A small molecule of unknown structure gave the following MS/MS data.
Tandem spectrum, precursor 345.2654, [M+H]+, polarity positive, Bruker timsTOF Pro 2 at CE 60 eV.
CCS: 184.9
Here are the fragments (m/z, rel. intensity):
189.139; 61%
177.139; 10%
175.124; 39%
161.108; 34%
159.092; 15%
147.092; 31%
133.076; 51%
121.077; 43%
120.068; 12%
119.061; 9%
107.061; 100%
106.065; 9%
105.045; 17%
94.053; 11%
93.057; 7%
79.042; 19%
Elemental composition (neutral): C20H32N4O. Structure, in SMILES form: CC(C)N1CCC(N(C)CCC2CCN(c3ccncc3)CC2)C1=O.
